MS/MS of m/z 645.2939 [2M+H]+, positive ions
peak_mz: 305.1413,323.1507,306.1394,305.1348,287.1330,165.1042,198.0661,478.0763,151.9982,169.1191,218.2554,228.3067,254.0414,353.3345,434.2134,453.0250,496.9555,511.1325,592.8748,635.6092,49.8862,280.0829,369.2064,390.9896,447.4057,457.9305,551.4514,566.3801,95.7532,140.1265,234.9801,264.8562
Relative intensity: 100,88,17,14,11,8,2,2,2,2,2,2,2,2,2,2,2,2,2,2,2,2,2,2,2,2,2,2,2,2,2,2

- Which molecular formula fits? C18H18N4O2
- Assign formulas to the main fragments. 323.1507 C18H19N4O2+; 305.1413 C18H17N4O+
- Elucidated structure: c1ccc(-c2nncn2C)c(NC(=O)c2ccc(OCC)cc2)c1
- Instrument: Bruker timsTOF Pro 2
- Which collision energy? 20/40/60 eV combined
- CCS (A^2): 241.1
